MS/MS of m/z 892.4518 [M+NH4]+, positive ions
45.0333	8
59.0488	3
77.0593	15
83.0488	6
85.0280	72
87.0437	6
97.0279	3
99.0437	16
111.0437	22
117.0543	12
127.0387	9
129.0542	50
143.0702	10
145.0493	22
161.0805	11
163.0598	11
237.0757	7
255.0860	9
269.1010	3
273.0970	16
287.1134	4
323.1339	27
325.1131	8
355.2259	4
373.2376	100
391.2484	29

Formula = C42H66O19
Fragments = 391.2484 C23H35O5+, 373.2376 C23H33O4+, 145.0493 C6H9O4+, 129.0542 C6H9O3+, 117.0543 C5H9O3+, 99.0437 C5H7O2+, 85.0280 C4H5O2+, 77.0593 C3H9O2+
Class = Carbohydrates and carbohydrate conjugates
Smiles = COC1C(O)C(OC2CCC3(C)C(CCC45CCC6C7(COC(=O)C7)OC4(O)C6(C)CCC35)C2)OC(C)C1OC1OC(CO)C(OC2OC(CO)C(O)C(O)C2O)C(O)C1O
Instrument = Orbitrap ID-X
Collision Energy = NCE 20%
